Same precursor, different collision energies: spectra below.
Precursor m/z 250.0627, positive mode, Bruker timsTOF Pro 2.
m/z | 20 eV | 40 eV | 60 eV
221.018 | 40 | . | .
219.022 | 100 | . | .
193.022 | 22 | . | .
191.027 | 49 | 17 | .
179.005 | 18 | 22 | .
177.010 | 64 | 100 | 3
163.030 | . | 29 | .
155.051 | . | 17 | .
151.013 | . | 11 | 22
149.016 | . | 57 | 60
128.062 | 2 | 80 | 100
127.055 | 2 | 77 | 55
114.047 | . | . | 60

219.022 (C12H8ClO2+) rules the low-energy spectrum, and 128.062 (C10H8+) rules the high-energy one.
Q: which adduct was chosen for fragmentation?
[M+H-CH3OH]+
Which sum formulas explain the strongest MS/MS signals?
219.022 C12H8ClO2+, 191.027 C11H8ClO+, 177.010 C10H6ClO+, 155.051 C11H7O+, 149.016 C9H6Cl+, 128.062 C10H8+, 127.055 C10H7+, 114.047 C9H6+
Molecular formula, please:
C14H16ClNO3
Compound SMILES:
c1(C2C(C(=O)OC)CCC(=O)N2C)cccc(Cl)c1
Compound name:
methyl 2-(3-chlorophenyl)-1-methyl-6-oxopiperidine-3-carboxylate
